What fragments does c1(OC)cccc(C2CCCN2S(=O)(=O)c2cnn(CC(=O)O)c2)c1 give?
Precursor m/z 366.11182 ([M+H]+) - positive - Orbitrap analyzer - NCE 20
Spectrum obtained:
# Product m/z	Abund
161.09605	1.00
188.99658	0.07
218.02325	0.07
240.06889	0.03
258.05438	0.09
366.11099	0.03
